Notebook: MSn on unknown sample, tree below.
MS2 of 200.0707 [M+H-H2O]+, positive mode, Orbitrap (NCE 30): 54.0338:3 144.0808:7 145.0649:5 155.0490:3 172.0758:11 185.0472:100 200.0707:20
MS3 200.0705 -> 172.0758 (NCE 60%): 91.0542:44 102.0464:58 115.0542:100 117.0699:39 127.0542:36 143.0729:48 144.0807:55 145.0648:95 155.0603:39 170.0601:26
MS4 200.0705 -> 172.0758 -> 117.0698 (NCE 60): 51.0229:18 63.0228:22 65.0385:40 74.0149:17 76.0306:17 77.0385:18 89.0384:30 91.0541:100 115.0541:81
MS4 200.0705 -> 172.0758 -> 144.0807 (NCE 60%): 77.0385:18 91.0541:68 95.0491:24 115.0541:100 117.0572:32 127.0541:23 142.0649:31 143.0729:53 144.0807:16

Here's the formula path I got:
C12H10NO2+ -(CO)-> C11H10NO+ -(C2HNO)-> C9H9+
C12H10NO2+ -(CO)-> C11H10NO+ -(CO)-> C10H10N+
{"formula": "C12H11NO3", "smiles": "c1cccc(OC)c1-c1c[nH]cc1C(=O)O", "name": "4-(2-methoxyphenyl)-1H-pyrrole-3-carboxylic acid"}
